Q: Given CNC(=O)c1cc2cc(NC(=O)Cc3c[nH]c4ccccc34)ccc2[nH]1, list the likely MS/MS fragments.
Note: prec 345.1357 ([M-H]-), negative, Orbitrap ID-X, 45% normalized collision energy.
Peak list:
strong (>30%): 130.066 157.040 131.061
medium (5-30%): 288.114 128.050 188.082
weak (<5%): 214.062 146.060 345.135 187.074 156.045
